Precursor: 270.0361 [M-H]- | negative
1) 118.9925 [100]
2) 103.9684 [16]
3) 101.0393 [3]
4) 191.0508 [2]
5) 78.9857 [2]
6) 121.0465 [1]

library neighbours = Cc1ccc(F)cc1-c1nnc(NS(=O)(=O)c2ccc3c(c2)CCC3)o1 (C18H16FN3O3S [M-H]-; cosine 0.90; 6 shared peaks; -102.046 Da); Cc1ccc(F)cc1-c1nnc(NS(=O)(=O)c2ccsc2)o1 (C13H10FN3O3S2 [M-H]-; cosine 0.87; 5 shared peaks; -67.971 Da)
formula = C10H10FN3O3S
smiles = Cc1ccc(F)cc1-c1nnc(NS(C)(=O)=O)o1
instrument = Bruker timsTOF Pro 2
collision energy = 40 eV
ccs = 158.3
